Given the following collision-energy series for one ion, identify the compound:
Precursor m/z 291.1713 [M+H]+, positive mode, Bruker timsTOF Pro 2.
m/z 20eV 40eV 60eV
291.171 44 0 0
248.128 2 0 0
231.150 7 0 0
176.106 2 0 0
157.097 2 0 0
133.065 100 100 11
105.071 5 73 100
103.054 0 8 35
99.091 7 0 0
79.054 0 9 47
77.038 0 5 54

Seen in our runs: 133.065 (C9H9O+) tops the low-energy scan, 105.071 (C8H9+) tops the high-energy scan.
{"formula": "C16H22N2O3", "smiles": "c1c(C)cc(C(=O)N2CCN(CCC(=O)O)CC2)cc1C"}
